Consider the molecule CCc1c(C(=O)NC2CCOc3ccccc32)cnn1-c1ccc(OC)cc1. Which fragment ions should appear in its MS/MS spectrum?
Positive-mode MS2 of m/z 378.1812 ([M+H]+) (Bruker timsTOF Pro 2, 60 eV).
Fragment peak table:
intense: m/z 105.0709 [C8H9+],162.0921 [C10H12NO+],186.0800 [C11H10N2O+]
moderate: m/z 77.0398 [C6H5+],134.0614 [C8H8NO+],146.0628 [C9H8NO+],147.0679 [C9H9NO+],160.1003 [C10H12N2+],171.0572 [C10H7N2O+],173.0721 [C10H9N2O+],188.0955 [C11H12N2O+],214.0745 [C12H10N2O2+]
CCS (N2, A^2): 200.9
